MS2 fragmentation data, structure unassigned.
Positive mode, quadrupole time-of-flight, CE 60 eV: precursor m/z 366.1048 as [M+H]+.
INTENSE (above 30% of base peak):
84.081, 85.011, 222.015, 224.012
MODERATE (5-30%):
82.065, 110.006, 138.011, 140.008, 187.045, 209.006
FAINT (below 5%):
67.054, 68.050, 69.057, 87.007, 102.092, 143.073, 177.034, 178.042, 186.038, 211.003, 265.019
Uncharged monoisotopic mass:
365.0965
Which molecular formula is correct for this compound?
C17H20ClN3O2S
Which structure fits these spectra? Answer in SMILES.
CC1(O)CCN(C(=O)NCCc2csc(-c3ccc(Cl)cc3)n2)C1
